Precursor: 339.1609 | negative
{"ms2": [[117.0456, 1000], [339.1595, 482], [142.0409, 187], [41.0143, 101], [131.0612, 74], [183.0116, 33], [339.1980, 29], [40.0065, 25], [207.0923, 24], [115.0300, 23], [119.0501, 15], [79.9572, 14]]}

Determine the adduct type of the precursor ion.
[M-H]-
Possible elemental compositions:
C14H30ClN2O3P (-0.2 ppm), C15H30Cl2N2O2 (-0.8 ppm), C14H21F5N4 (-1.4 ppm), C22H20N4 (-1.8 ppm), C12H29N4O3PS (-4.8 ppm); 22 CHNOPSFCl formulas within 5 ppm
What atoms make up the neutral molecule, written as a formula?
C22H20N4
Any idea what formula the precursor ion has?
C22H19N4-
What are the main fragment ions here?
142.0409 C8H4N3-, 131.0612 C8H7N2-
Predicted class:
Organoheterocyclic compounds > Diazanaphthalenes > Benzodiazines
Elucidated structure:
c1ccc(CNc2nc(NCc3ccccc3)c3ccccc3n2)cc1
What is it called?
DBeQ
Instrument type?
Orbitrap ID-X, MSn scans merged into one pseudo-MS2
Energy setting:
merged NCE 20/40/45/60
